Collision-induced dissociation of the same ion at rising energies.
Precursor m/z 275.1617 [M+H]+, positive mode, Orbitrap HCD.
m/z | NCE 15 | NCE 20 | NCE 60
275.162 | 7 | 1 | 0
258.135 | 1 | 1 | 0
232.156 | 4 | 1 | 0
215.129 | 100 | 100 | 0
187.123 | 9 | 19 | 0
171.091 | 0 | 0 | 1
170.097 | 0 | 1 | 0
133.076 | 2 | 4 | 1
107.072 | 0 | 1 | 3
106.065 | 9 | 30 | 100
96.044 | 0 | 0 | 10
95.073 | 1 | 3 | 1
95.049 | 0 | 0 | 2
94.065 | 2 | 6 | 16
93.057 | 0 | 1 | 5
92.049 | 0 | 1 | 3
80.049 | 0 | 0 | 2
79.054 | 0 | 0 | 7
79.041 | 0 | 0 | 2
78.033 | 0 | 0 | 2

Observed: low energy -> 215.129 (C12H15N4+) base peak; high energy -> 106.065 (C7H8N+) base peak.
{"fragments": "215.129 C12H15N4+; 106.065 C7H8N+; 94.065 C6H8N+", "formula": "C13H18N6O", "smiles": "CC(C)(NC(N)=O)c1cn(CCc2cccnc2)nn1"}
